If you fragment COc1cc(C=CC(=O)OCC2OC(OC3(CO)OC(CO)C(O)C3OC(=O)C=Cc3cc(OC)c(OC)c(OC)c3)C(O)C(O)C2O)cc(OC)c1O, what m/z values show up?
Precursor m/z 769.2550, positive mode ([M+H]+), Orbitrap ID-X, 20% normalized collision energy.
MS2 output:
Abundant (over 30%): 221.0809 [C12H13O4+], 207.0651 [C11H11O4+] | Less abundant (5 to 30%): 383.1335 [C18H23O9+], 369.1174 [C17H21O9+] | Low abundance (up to 5%): 175.0390 [C10H7O3+]
